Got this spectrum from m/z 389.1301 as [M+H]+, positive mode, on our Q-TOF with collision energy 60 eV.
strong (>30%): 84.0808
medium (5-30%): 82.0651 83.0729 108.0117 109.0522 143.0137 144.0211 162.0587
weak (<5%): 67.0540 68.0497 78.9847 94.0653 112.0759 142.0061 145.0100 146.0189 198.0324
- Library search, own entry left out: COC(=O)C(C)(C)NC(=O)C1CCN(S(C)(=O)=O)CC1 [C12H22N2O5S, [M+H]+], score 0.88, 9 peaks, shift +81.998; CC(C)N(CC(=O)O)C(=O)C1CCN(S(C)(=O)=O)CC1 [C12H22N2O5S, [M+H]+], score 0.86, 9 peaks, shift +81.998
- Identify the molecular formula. C17H25ClN2O4S
- Report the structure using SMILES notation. CC(C)COc1ccc(NC(=O)C2CCN(S(C)(=O)=O)CC2)cc1Cl
